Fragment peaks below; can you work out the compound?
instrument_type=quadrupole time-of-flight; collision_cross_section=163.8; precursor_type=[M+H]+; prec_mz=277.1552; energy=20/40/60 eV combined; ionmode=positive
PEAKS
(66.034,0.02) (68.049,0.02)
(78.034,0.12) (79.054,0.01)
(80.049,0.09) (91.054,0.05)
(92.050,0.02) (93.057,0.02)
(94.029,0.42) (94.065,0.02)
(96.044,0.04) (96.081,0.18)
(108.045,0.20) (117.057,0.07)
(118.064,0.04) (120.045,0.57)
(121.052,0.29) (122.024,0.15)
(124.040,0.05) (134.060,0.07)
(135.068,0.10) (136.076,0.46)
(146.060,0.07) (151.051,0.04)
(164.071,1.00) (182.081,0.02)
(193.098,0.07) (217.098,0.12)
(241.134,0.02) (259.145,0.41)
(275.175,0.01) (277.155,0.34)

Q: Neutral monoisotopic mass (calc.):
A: 276.1474
Q: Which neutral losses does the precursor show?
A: H2O (water) to 259.145
Q: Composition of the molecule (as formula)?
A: C15H20N2O3
Q: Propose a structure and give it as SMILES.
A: CCCOc1cccnc1C(=O)N1CC(O)C2(CC2)C1
